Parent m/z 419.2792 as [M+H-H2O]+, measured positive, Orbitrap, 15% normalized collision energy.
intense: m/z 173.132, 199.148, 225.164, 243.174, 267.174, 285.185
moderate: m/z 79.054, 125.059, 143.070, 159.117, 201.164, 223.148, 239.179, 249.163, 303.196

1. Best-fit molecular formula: C25H40O6
2. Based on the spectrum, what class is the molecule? Organic acids and derivatives > Hydroxy acids and derivatives > Medium-chain hydroxy acids and derivatives
3. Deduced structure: C1(C)C=C2C=CC(C)C(CCC(O)CC(O)CC(=O)O)C2C(OC(=O)C(C)(C)CC)C1
4. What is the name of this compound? Simvastatin acid
